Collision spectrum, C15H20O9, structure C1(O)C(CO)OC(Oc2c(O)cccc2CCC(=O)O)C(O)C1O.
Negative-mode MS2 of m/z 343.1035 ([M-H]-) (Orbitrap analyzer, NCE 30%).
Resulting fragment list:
# M/Z|Height|Ion
181.050|100|C9H9O4-
137.061|17|C8H9O2-
163.040|8|C9H7O3-
